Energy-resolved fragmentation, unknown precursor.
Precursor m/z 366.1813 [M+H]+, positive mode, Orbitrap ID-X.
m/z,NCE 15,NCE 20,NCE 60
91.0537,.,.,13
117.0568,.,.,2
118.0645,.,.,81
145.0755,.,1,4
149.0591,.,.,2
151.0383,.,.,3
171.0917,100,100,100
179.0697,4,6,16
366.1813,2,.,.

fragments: 179.0697 C10H11O3+; 171.0917 C11H11N2+; 118.0645 C8H8N+; 91.0537 C7H7+
formula: C21H23N3O3
smiles: COC(=O)c1cc(CNC(C)c2ncc(-c3ccccc3)[nH]2)ccc1OC
